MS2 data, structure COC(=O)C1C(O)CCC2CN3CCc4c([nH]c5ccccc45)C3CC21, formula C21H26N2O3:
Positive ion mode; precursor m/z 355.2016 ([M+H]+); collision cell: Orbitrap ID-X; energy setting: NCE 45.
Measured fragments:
mz  Height (%)  label
134.0964  3  C9H12N+
144.0808  100  C10H10N+
162.0914  2  C10H12NO+
180.1022  2  C10H14NO2+
194.1179  3  C11H16NO2+
212.1285  19  C11H18NO3+
224.1288  3  C12H18NO3+
